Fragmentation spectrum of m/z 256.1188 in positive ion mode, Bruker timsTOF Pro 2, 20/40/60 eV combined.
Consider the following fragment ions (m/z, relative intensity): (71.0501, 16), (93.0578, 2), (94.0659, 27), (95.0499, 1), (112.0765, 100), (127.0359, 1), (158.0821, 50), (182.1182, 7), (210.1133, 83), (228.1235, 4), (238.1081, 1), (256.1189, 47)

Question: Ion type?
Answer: [M+H]+
Question: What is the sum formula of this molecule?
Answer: C12H17NO5
Question: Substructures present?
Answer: carboxylic acid, amide, pyrrolidine
Question: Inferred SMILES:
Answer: O=C(O)C1CC2OCCC2N1C(=O)C1CCCO1
